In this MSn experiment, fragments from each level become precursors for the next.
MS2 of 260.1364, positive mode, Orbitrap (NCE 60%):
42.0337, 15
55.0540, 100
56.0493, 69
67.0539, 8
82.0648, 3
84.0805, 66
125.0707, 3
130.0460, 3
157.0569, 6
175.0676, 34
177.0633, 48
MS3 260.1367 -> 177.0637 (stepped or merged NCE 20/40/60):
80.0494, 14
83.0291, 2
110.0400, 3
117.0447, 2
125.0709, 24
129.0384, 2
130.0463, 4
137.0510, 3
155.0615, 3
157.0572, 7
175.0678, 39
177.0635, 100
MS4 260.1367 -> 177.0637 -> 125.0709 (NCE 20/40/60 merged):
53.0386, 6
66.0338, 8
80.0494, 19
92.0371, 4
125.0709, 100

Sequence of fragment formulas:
C12H17F3N3+ -(C5H9N)-> C7H8F3N2+
Adduct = [M+H]+
Formula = C12H16F3N3
Smiles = CN(c1ccnc(C(F)(F)F)c1)C1CCNCC1
